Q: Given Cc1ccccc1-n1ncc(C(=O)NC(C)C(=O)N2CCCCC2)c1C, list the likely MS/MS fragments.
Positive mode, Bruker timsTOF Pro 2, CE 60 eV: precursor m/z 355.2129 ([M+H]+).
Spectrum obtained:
5 to 30%: 86.097 [C5H12N+] / 91.055 [C7H7+] / 130.066 / 144.082 / 156.070 [C10H8N2+] / 171.092 [C11H11N2+] / 173.108 [C11H13N2+] / 184.064 [C11H8N2O+] / 242.130 [C14H16N3O+]. over 30%: 132.082 / 199.087 [C12H11N2O+].
CCS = 197.7
